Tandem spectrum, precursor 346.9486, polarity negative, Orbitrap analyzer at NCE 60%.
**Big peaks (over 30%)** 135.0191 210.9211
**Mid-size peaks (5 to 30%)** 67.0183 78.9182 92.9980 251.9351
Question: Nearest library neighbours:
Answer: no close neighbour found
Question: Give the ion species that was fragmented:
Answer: [M-H]-
Question: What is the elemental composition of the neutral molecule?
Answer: C14H9BrN2O2S
Question: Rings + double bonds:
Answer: 11
Question: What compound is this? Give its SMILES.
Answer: O=C(Nc1nc(-c2ccc(Br)cc2)cs1)c1ccco1
Question: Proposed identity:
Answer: N-[4-(4-bromophenyl)-1,3-thiazol-2-yl]-2-furamide
